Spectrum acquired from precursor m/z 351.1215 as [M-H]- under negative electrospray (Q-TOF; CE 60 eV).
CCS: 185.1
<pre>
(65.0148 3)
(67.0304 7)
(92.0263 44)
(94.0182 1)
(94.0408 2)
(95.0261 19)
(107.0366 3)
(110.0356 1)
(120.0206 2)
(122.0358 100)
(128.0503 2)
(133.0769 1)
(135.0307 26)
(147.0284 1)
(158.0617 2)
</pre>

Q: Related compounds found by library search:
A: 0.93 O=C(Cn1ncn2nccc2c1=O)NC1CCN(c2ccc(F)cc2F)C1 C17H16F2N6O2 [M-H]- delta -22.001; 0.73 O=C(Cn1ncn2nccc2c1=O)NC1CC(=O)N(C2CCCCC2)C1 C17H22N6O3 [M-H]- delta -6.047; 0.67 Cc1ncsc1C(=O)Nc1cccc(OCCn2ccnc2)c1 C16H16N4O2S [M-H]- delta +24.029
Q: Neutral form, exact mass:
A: 352.1284
Q: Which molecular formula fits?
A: C17H16N6O3
Q: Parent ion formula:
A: C17H15N6O3-
Q: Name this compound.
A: N-(5-oxo-1-phenylpyrrolidin-3-yl)-2-{4-oxo-4H,5H-pyrazolo[1,5-d][1,2,4]triazin-5-yl}acetamide
Q: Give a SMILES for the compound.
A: O=C(Cn1ncn2nccc2c1=O)NC1CC(=O)N(c2ccccc2)C1
